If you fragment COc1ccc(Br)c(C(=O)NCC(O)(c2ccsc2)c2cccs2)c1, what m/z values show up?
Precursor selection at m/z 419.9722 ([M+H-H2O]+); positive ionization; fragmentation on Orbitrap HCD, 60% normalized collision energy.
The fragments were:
mz,intensity
212.955,100
202.970,7
172.960,7
169.936,21
156.964,4
124.052,42
95.049,3
78.046,28
